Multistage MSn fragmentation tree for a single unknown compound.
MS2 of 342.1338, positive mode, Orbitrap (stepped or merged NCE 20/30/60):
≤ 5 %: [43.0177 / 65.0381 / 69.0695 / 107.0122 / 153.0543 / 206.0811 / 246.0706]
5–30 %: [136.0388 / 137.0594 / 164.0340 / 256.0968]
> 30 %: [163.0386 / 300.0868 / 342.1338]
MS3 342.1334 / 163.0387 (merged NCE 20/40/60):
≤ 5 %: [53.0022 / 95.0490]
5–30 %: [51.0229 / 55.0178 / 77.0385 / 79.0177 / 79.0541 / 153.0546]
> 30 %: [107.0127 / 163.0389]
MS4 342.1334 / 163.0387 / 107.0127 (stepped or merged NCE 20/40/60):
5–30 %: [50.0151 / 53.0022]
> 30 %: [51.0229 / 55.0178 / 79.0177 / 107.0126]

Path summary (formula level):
C19H20NO5+, minus C10H13NO2 gives C9H7O3+, minus C3H4O gives C6H3O2+
1. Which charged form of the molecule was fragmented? [M+H]+
2. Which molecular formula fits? C19H19NO5
3. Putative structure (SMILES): O1CCOc2ccc(C(=O)Nc3ccc(C(=O)OC(C)C)cc3)cc21
